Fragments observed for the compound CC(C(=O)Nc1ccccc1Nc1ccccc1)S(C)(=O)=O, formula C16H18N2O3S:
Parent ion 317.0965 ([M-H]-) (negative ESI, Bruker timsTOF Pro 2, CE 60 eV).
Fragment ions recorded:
78.986 [999] / 91.994 [835] / 132.033 [610] / 133.040 [603] / 63.963 [452] / 107.017 [243] / 73.984 [233] / 209.071 [232] / 166.066 [205] / 183.091 [118] / 167.062 [74] / 180.067 [72]
CCS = 173.7
